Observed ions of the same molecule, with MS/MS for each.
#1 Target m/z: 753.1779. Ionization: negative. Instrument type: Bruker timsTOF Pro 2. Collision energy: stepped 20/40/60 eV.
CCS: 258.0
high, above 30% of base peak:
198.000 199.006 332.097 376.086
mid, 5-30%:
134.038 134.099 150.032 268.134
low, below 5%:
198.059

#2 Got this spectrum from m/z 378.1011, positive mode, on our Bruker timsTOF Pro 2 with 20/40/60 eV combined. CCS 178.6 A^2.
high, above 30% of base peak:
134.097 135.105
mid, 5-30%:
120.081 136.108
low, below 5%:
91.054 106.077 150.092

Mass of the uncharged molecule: 377.0926 from 753.1779 as [2M-H]-, 377.0938 from 378.1011 as [M+H]+.
{"formula": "C18H19NO6S", "fragments": "from the [M+H]+ precursor, 135.105 C9H13N+, 134.097 C9H12N+, 120.081 C8H10N+", "smiles": "O=S(=O)(c1cc2c(c(C(=O)O)c1)OCCO2)N(C)c1cc(C)cc(C)c1"}
